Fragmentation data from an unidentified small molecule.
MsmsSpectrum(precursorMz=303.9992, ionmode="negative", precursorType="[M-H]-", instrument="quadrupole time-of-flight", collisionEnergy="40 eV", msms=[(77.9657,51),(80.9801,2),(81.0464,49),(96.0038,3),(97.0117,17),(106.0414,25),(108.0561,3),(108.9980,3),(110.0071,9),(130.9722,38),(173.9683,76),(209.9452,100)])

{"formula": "C10H12ClN3O2S2", "smiles": "Cc1cc(S(=O)(=O)NCc2c[nH]nc2C)sc1Cl"}
